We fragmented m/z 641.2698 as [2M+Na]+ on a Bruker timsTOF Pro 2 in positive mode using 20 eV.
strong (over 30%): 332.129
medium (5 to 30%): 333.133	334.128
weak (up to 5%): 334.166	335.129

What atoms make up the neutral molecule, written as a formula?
C16H23NO3S
Can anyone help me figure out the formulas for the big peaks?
332.129 C16H23NNaO3S+
